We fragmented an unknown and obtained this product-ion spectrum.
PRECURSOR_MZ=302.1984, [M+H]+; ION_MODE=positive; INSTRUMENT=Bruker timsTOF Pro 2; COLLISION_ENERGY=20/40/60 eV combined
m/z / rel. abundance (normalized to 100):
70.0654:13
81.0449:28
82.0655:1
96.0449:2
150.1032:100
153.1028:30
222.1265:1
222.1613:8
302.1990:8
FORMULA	C16H23N5O
SMILES	CN(C)Cc1cc(OC2CCN(Cc3c[nH]cn3)C2)ccn1
